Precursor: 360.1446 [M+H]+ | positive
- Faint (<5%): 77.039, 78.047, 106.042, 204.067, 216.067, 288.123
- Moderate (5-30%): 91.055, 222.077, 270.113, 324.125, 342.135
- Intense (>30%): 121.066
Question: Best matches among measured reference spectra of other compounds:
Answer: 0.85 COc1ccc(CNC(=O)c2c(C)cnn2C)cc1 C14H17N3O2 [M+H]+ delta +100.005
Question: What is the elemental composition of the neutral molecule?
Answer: C19H21NO6
Question: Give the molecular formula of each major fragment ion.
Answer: 342.135 C19H20NO5+; 324.125 C19H18NO4+; 270.113 C16H16NO3+; 121.066 C8H9O+; 91.055 C7H7+
Question: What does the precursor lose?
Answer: H2O (water) to 342.135, H4O2 (two waters) to 324.125
Question: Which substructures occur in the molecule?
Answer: carboxylic acid, amide, methoxy, benzene ring
Question: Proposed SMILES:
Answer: COc1cccc(COC(C)C(=O)Nc2ccc(OC)cc2C(=O)O)c1
Question: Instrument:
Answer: Bruker timsTOF Pro 2
Question: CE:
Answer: 20/40/60 eV combined
Question: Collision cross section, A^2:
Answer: 181.9
